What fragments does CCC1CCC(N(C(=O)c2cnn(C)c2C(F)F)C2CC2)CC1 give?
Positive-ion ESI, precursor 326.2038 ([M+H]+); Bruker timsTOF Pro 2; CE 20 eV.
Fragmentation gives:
(148.0872, 2); (158.0605, 4);
(159.0368, 100); (176.0822, 19);
(196.0883, 25); (216.0945, 37);
(306.1980, 23); (326.2038, 18)
CCS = 175.2
